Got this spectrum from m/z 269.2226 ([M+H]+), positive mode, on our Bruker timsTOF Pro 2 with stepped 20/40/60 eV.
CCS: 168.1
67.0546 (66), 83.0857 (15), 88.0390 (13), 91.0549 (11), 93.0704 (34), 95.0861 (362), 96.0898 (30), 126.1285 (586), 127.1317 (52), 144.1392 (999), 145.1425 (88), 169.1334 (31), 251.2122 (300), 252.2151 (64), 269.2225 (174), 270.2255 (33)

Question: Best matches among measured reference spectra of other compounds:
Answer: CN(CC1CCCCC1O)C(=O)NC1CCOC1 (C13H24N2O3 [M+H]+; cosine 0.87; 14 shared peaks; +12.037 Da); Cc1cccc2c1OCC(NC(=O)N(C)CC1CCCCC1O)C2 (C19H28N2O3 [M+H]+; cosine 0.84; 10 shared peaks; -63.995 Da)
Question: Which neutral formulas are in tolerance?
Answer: C15H28N2O2 (+0.9 ppm), C8H25FN8O (+6.7 ppm)
Question: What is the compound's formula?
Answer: C15H28N2O2
Question: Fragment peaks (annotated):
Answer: 144.1392 C8H18NO+; 126.1285 C8H16N+; 95.0861 C7H11+
Question: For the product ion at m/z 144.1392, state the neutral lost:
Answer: C7H11NO
Question: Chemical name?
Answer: 3-(1-cyclobutylethyl)-1-[(2-hydroxycyclohexyl)methyl]-1-methylurea
Question: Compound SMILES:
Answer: CC(NC(=O)N(C)CC1CCCCC1O)C1CCC1
